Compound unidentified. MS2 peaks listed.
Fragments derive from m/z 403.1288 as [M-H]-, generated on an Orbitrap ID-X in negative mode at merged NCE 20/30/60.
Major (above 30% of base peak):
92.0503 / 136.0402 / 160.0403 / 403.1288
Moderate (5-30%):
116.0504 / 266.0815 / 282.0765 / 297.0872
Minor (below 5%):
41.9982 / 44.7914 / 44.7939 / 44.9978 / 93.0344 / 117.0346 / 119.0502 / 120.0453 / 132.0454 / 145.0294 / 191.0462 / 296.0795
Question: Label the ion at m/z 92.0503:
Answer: C6H6N-
Question: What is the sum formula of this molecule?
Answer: C23H20N2O5
Question: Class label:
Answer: Amino acids, peptides, and analogues
Question: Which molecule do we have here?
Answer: bentiromide
Question: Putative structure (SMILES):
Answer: O=C(O)c1ccc(NC(=O)C(Cc2ccc(O)cc2)NC(=O)c2ccccc2)cc1
